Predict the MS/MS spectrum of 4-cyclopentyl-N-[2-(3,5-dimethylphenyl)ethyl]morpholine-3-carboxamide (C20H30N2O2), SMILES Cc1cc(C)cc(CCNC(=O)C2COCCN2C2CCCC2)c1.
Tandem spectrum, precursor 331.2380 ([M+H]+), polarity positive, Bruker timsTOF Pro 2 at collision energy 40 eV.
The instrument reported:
154.1230 100 C9H16NO+
133.1016 12 C10H13+
86.0608 66 C4H8NO+
